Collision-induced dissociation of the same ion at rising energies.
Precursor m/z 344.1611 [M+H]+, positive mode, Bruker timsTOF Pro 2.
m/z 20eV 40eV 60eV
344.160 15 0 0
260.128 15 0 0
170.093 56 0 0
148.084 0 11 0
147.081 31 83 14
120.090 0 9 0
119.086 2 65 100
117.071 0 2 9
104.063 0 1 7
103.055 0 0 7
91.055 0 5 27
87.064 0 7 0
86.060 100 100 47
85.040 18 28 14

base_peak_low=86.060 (C4H8NO+); base_peak_high=119.086 (C9H11+)
fragments	260.128 C15H18NO3+, 170.093 C7H12N3O2+, 147.081 C10H11O+, 119.086 C9H11+, 91.055 C7H7+, 86.060 C4H8NO+, 85.040 C3H5N2O+
formula	C18H21N3O4
smiles	c1(C)nnc(C2COCCN2C(=O)C2Cc3cc(C)c(C)cc3O2)o1
